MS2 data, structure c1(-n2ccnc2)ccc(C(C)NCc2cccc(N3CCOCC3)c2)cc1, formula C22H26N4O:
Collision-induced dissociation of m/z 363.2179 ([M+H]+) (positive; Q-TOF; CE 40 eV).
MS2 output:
- above 30% of base peak: 171.0924 [C11H11N2+]
- 5-30%: 117.0702 [C9H9+]	144.0812 [C10H10N+]	156.0683 [C10H8N2+]
- below 5%: 143.0729 [C10H9N+]	169.0769 [C11H9N2+]	176.1081 [C11H14NO+]
